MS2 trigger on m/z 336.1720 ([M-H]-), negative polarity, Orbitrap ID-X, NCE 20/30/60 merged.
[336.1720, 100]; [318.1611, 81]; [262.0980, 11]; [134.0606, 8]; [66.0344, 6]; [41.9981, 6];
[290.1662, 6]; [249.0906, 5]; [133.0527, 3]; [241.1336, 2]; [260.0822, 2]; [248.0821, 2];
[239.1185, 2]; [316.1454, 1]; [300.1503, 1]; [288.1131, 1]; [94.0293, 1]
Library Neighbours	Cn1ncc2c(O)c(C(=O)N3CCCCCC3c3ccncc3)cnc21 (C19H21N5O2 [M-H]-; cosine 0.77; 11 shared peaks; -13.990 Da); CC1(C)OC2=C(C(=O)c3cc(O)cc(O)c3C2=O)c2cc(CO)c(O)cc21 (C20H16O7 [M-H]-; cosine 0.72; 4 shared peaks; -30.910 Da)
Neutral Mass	337.1790
Formula	C20H23N3O2
Neutral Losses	H2O (water) to 318.1611
Groups	amide, pyridine
Smiles	O=C(c1ccc(C2CC2)[nH]c1=O)N1CCCCCC1c1ccncc1
